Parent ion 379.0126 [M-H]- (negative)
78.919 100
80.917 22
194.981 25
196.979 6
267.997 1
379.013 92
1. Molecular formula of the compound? C16H17BrN2O2S
2. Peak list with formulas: 194.981 C9H8Br-, 78.919 Br-
3. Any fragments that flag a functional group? 78.919 = bromide
4. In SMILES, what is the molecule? Cc1ncc(CN2CC(C(=O)O)C(c3ccc(Br)cc3)C2)s1
5. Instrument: Bruker timsTOF Pro 2
6. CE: 20/40/60 eV combined
7. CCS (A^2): 188.8
